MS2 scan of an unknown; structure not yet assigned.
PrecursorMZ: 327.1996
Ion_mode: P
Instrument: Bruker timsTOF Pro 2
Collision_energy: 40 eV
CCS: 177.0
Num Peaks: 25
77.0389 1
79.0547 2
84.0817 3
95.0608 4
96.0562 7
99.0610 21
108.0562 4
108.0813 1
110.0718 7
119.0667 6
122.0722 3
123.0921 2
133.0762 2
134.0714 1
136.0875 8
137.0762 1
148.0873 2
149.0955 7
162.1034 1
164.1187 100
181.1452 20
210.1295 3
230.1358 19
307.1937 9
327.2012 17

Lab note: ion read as [M+H]+, so M = 327.1996 - 1.0073 = 326.1923 Da.
With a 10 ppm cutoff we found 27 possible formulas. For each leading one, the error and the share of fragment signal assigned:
C11H22N10O2 -1.2 ppm, 87%
C16H24F2N4O +1.6 ppm, 100%
C19H23FN4 +5.1 ppm, 98%
C16H27FN4S -5.3 ppm, 88%
The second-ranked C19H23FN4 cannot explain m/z 119.0667, whereas C16H24F2N4O assigns it as C6H9F2+.
Highest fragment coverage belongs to C16H24F2N4O, which deviates by +1.6 ppm and has RDBE 6.
Working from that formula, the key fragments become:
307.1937 C16H24FN4O+, loss of hydrogen fluoride (FH)
230.1358 C12H18F2NO+, loss of C4H7N3
181.1452 C9H17N4+, loss of C7H8F2O
164.1187 C9H14N3+, loss of C7H11F2NO
149.0955 C10H13O+, loss of C6H12F2N4
136.0875 C7H10N3+, loss of C9H15F2NO
110.0718 C5H8N3+, loss of C11H17F2NO
99.0610 C6H8F+, loss of C10H17FN4O
96.0562 C4H6N3+, loss of C12H19F2NO
What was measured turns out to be Cn1nccc1N1CCCC(NC(=O)C2CCCC(F)(F)C2)C1, i.e. C16H24F2N4O.
